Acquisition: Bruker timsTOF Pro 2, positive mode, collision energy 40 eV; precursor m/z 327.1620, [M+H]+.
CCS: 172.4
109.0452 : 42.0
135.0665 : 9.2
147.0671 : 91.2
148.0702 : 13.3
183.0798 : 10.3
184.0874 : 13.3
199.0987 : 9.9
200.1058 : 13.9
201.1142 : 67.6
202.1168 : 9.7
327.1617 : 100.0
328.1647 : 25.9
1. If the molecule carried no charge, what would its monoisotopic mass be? 326.1543
2. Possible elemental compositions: C18H19FN4O (+1.3 ppm), C17H23FO5 (+5.4 ppm), C14H25ClF2N2O2 (-7.8 ppm), C8H23ClN10S (+9.5 ppm), C16H29Cl2FO (-9.9 ppm); 41 CHNOPSFCl formulas within 10 ppm
3. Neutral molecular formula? C18H19FN4O
4. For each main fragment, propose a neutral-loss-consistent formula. 184.0874 C11H10N3+; 135.0665 C6H7N4+; 109.0452 C7H6F+
5. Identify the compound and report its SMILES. OCC1(Cc2ccc(F)cc2)CCN(c2ncnc3[nH]ccc23)C1
